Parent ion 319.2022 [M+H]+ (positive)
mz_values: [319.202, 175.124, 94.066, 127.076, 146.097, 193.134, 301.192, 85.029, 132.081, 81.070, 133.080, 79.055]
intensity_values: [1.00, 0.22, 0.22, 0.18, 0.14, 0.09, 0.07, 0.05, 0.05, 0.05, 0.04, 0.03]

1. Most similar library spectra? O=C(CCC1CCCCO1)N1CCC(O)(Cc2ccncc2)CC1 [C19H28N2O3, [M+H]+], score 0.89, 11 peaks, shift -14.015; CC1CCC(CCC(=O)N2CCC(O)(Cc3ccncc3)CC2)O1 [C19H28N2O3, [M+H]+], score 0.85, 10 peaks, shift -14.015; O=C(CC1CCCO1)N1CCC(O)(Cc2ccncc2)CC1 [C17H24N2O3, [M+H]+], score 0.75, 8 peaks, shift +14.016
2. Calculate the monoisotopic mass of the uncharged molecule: 318.1943
3. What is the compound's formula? C18H26N2O3
4. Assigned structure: O=C(CCC1CCCO1)N1CCC(O)(Cc2ccncc2)CC1
5. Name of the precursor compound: 1-{4-hydroxy-4-[(pyridin-4-yl)methyl]piperidin-1-yl}-3-(oxolan-2-yl)propan-1-one
6. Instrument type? Bruker timsTOF Pro 2
7. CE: 20/40/60 eV combined
8. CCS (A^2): 181.1
